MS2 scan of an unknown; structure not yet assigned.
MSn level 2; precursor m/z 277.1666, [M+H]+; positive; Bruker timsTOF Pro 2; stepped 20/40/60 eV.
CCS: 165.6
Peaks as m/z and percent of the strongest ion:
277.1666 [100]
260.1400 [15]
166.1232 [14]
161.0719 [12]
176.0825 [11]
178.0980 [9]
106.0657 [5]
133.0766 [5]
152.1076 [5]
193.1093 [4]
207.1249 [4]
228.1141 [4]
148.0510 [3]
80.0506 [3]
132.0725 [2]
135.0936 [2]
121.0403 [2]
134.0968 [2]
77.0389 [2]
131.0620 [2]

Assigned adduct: [M+H]+. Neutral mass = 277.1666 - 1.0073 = 276.1593 Da.
Got 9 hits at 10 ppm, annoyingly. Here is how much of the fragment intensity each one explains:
C11H21FN4O3 -1.6 ppm, 24%
C14H20N4O2 +2.5 ppm, 88%
C12H25N2O3P -3.5 ppm, 22%
C9H21ClN8 +5.6 ppm, 35%
C9H20F4N4O +7.2 ppm, 31%
With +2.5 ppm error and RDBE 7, C14H20N4O2 fits the fragments better than the alternatives.
Fragment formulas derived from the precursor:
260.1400 C14H18N3O2+, loss of ammonia (H3N)
178.0980 C9H12N3O+, loss of C5H9NO
176.0825 C9H10N3O+, loss of C5H11NO
166.1232 C10H16NO+, loss of C4H5N3O
161.0719 C9H9N2O+, loss of C5H12N2O
Structural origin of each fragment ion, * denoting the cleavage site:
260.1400 *C(=O)c1cn[nH]c1C1CCCCN1CC#CCOC
176.0825 *C(=O)c1cn[nH]c1C1CCCCN1*
166.1232 *C1CCCCN1CC#CCOC
Final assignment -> 5-[1-(4-methoxybut-2-yn-1-yl)piperidin-2-yl]-1H-pyrazole-4-carboxamide, C14H20N4O2, COCC#CCN1CCCCC1c1[nH]ncc1C(N)=O
